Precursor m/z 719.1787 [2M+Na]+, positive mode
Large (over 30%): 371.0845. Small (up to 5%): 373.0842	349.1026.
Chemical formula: C17H17FN2O3S
Instrument: Bruker timsTOF Pro 2
Energy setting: 20 eV
Collision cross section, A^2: 256.4
